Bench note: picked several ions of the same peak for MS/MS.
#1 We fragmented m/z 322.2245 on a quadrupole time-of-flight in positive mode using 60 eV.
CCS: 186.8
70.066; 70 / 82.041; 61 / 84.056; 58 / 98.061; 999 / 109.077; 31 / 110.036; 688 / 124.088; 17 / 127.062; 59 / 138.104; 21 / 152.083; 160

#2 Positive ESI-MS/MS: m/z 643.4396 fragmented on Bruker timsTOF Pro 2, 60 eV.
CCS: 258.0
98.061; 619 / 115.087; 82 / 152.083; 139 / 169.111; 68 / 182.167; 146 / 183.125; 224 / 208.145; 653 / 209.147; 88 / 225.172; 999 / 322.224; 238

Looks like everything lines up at 321.2172 from 322.2245 as [M+H]+; 321.2162 from 643.4396 as [2M+H]+ neutral.
Which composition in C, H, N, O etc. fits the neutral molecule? C16H27N5O2. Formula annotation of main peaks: from the [M+H]+ precursor, 152.083 C7H10N3O+, 110.036 C4H4N3O+, 98.061 C5H8NO+, 84.056 C3H6N3+, 70.066 C4H8N+. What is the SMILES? CC(C)Cn1ncc(NC(=O)NC2CC(=O)N(C)C2)c1C(C)C.
